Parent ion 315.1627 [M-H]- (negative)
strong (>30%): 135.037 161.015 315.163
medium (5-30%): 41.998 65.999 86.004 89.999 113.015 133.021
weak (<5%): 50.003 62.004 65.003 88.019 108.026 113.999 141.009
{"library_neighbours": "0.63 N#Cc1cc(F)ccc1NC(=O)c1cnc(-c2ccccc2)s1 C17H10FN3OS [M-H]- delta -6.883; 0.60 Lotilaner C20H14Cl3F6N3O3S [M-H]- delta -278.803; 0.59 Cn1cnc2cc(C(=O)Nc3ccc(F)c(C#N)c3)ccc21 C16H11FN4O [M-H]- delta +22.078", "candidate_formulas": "C17H21FN4O (+0.1 ppm), C19H25ClN2 (-2.1 ppm), C16H28O4S (-2.7 ppm), C16H25FO5 (+4.3 ppm); 12 CHNOPSFCl formulas within 5 ppm", "formula": "C17H21FN4O", "fragments": "161.015 C8H2FN2O-; 141.009 C8HN2O-; 135.037 C7H4FN2-; 133.021 C7H2FN2-; 113.015 C7HN2-; 86.004 C6N-; 65.999 C3NO-; 41.998 CNO-", "smiles": "N#Cc1cc(NC(=O)N2CCC(CN3CCCC3)C2)ccc1F", "instrument": "Orbitrap ID-X, MSn scans merged into one pseudo-MS2", "collision_energy": "NCE 20/40/45/60 merged"}
